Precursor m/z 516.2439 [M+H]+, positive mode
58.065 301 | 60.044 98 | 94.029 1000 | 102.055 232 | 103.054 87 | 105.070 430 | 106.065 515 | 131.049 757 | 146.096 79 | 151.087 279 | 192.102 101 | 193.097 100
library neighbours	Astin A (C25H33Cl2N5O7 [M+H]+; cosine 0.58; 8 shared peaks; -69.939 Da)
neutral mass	515.2380
candidate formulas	C17H36F2N9O3PS (-0.2 ppm), C18H36ClF2N9O2S (-0.6 ppm), C25H33N5O7 (-2.7 ppm), C18H39ClN7O6P (-4.2 ppm), C22H36ClFN7O2P (+5.0 ppm); 124 CHNOPSFCl formulas within 5 ppm
formula	C25H33N5O7
fragments	131.049 C9H7O+; 106.065 C7H8N+; 105.070 C8H9+; 94.029 C5H4NO+; 58.065 C3H8N+
class	Organic acids and derivatives > Peptidomimetics > Hybrid peptides
groups	carboxylic acid; amide; alcohol; benzene ring
smiles	C(C)C(NC(=O)CC(NC(=O)C(CO)NC(=O)C(CC)NC(=O)c1ccc[nH]1)c1ccccc1)C(=O)O
name	Asterinin D
main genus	Aster
instrument	Orbitrap ID-X
collision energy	NCE 60%
